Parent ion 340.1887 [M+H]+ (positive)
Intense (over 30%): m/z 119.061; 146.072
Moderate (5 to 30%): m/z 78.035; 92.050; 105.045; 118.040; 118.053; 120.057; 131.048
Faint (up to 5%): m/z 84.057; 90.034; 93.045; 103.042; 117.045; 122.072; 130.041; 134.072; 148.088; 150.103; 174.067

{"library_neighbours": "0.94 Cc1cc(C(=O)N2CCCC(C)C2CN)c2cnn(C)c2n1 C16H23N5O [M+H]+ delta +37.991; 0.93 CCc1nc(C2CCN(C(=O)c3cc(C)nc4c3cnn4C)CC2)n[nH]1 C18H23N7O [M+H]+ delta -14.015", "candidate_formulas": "C14H30FN3OS2 (0.0 ppm), C17H21N7O (+2.0 ppm), C16H25F4NO2 (-2.1 ppm), C11H23F2N7O3 (-4.8 ppm), C17H26FN3OS (+9.9 ppm); 34 CHNOPSFCl formulas within 10 ppm", "formula": "C17H21N7O", "precursor_ion": "C17H22N7O+", "fragments": "146.072 C8H8N3+; 120.057 C6H6N3+; 119.061 C7H7N2+; 118.053 C7H6N2+; 118.040 C6H4N3+; 105.045 C6H5N2+; 92.050 C6H6N+; 78.035 C5H4N+", "groups": "amide; pyridine; piperidine; pyrazole", "smiles": "Cc1cc(C(=O)N2CCCCC2c2n[nH]c(C)n2)c2cnn(C)c2n1", "instrument": "Bruker timsTOF Pro 2", "collision_energy": "60 eV", "ccs": "186.7"}
